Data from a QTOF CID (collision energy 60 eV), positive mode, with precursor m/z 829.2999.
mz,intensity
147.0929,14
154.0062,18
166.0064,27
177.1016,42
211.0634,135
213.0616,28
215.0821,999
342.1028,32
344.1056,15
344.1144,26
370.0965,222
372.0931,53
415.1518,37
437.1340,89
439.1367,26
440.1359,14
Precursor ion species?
[2M+H]+
Give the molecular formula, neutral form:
C21H23ClN4O3
Formula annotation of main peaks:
211.0634 C10H12ClN2O+, 177.1016 C10H13N2O+
Which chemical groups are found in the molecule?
amide, lactam, aniline nitrogen, benzene ring, aryl chloride
Translate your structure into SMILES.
CCNC(=O)c1ccc(Cl)cc1NCC(=O)N1c2ccccc2NC(=O)CC1C
